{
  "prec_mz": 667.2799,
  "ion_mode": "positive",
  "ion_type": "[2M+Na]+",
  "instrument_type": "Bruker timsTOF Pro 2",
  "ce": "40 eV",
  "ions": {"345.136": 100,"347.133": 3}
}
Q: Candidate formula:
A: C17H23ClN2O2
Q: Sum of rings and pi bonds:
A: 7
